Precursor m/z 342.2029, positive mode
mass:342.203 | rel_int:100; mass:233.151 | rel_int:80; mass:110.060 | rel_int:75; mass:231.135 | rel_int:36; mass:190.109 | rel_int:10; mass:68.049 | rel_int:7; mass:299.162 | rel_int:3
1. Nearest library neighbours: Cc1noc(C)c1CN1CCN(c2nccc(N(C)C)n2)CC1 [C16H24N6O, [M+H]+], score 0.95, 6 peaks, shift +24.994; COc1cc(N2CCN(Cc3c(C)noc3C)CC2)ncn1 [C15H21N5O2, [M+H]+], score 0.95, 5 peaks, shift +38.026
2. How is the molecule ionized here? [M+H]+
3. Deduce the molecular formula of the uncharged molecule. C17H23N7O
4. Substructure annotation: tertiary amine, piperazine, imidazole, pyrimidine
5. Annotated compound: 6-{4-[(3,5-dimethyl-1,2-oxazol-4-yl)methyl]piperazin-1-yl}-9-ethyl-9H-purine
6. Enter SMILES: CCn1cnc2c(N3CCN(Cc4c(C)noc4C)CC3)ncnc21
7. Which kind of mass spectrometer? Orbitrap ID-X
8. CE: 20% (normalized)
